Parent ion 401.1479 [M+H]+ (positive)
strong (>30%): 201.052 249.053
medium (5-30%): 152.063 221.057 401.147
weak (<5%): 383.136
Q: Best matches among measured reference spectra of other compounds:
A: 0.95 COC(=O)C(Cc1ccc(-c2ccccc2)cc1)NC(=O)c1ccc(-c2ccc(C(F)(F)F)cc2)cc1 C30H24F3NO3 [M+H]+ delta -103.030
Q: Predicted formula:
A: C22H19F3N2O2
Q: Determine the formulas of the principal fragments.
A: 249.053 C14H8F3O+; 221.057 C13H8F3+
Q: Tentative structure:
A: O=C(NCc1noc2c1CCCC2)c1ccccc1-c1ccc(C(F)(F)F)cc1
Q: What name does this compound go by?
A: N-[(4,5,6,7-tetrahydro-1,2-benzoxazol-3-yl)methyl]-4'-(trifluoromethyl)-[1,1'-biphenyl]-2-carboxamide
Q: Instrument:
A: Bruker timsTOF Pro 2
Q: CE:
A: 20/40/60 eV combined
Q: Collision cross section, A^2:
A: 186.9
